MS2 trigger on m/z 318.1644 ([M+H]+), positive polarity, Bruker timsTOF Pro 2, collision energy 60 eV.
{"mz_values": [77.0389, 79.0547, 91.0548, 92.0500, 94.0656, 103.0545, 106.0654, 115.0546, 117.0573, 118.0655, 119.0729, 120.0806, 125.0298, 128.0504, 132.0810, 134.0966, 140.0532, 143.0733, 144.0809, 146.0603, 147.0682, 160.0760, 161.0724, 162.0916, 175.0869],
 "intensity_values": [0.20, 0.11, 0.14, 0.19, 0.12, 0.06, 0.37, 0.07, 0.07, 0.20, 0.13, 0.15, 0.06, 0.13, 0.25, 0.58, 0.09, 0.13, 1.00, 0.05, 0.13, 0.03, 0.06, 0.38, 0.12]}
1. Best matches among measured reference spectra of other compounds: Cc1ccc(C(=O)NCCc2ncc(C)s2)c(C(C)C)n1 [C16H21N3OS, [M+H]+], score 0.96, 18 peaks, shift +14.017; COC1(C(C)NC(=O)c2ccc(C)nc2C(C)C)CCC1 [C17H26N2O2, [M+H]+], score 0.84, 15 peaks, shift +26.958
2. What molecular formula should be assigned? C17H23N3OS
3. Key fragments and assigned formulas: 162.0916 C10H12NO+, 144.0809 C10H10N+, 134.0966 C9H12N+, 132.0810 C9H10N+, 120.0806 C8H10N+, 118.0655 C8H8N+, 92.0500 C6H6N+, 77.0389 C6H5+
4. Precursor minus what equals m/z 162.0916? C7H12N2S
5. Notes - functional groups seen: amide; pyridine; thiazole
6. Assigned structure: CCc1cnc(CCNC(=O)c2ccc(C)nc2C(C)C)s1
